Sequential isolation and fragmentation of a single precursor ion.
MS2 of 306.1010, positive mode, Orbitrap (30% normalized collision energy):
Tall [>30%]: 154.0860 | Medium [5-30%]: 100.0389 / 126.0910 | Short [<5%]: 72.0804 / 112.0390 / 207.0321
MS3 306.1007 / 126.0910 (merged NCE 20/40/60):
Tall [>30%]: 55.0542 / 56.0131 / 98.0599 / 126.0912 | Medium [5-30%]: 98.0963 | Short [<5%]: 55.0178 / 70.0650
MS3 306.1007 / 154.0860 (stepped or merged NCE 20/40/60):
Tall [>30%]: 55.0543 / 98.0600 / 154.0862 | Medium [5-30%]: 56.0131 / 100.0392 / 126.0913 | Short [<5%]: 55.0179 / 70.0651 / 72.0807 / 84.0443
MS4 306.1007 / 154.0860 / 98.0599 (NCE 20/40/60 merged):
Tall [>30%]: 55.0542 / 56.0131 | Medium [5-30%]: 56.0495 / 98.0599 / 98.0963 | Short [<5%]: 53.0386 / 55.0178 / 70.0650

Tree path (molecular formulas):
C15H17ClN3O2+, minus C8H5ClN2O gives C7H12NO+
Question: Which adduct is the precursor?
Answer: [M+H]+
Question: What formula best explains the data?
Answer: C15H16ClN3O2
Question: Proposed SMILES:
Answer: O=C(CCc1nc(-c2ccc(Cl)cc2)no1)N1CCCC1
Question: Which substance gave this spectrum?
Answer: 3-(4-chlorophenyl)-5-[3-oxo-3-(1-pyrrolidinyl)propyl]-1,2,4-oxadiazole
